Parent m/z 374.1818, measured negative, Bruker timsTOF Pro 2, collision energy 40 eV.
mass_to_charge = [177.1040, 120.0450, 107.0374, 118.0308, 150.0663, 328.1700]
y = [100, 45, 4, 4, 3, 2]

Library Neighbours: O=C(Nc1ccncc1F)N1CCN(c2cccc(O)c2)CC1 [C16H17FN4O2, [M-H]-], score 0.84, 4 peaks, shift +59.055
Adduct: [M+HCOO]-
Candidate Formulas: C17H23N5O2 (-4.8 ppm), C12H29ClFN5S (+6.0 ppm), C12H26F3N5S (-7.6 ppm), C15H28N3O3P (-9.8 ppm); 25 CHNOPSFCl formulas within 10 ppm
Formula: C17H23N5O2
Precursor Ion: C18H24N5O4-
Rdbe: 9
Name: 4-(3-hydroxyphenyl)-N-(1,3,5-trimethyl-1H-pyrazol-4-yl)piperazine-1-carboxamide
Smiles: O=C(Nc1c(C)nn(C)c1C)N1CCN(c2cccc(O)c2)CC1
